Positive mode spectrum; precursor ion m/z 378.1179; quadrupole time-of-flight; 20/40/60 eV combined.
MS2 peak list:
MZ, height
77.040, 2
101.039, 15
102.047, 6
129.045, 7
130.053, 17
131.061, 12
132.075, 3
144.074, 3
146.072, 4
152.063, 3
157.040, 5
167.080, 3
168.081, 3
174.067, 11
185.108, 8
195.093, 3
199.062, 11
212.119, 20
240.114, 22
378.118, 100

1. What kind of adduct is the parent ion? [M+H]+
2. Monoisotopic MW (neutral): 377.1100
3. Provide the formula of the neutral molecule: C17H14F3N5O2
4. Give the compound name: N-{1-[5-(trifluoromethyl)-1,2,4-oxadiazol-3-yl]cyclopentyl}cinnoline-4-carboxamide
5. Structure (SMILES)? O=C(NC1(c2noc(C(F)(F)F)n2)CCCC1)c1cnnc2ccccc12
